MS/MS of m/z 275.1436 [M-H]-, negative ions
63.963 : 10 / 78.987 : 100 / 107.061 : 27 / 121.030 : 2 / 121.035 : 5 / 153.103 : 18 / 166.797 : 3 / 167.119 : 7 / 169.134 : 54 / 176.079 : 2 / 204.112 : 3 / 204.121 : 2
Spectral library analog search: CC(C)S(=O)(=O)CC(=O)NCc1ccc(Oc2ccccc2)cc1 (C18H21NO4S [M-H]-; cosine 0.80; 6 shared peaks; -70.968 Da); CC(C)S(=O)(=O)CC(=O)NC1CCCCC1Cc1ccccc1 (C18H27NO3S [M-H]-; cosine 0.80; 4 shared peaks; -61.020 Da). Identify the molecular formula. C12H24N2O3S. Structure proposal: CC1CCCNC1CNC(=O)CS(=O)(=O)C(C)C. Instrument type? Bruker timsTOF Pro 2. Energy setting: 40 eV. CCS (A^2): 168.1.
